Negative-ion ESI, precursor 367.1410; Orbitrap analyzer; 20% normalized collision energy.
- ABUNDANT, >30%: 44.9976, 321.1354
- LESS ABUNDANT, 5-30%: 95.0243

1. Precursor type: [M+HCOO]-
2. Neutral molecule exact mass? 322.1430
3. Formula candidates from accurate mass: C18H18N4O2 (-0.6 ppm), C9H20FN8O2P (-0.9 ppm), C10H20ClFN8O (-1.4 ppm), C15H27FO2S2 (-2.6 ppm), C11H15FN10O (+4.2 ppm); 21 CHNOPSFCl formulas within 5 ppm
4. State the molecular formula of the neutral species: C18H18N4O2
5. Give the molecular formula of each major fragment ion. 321.1354 C18H17N4O2-
6. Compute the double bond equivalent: 12
7. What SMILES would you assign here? O=C(Cc1c[nH]c2ccccc12)N1CCC(Oc2cnccn2)C1
